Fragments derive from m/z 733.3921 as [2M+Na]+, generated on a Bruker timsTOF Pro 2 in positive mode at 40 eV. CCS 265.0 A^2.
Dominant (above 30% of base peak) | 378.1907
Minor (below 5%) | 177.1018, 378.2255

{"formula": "C19H25N5O2", "smiles": "Cn1nc(CCNC(=O)N2CC(NC(=O)C3CCC3)C2)c2ccccc21"}
